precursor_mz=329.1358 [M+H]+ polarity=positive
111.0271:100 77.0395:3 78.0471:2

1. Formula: C15H24N2O2S2
2. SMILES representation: Cc1ccc(CN2CCC(N3CCS(=O)(=O)CC3)CC2)s1
3. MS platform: Bruker timsTOF Pro 2
4. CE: 40 eV
5. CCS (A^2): 171.7
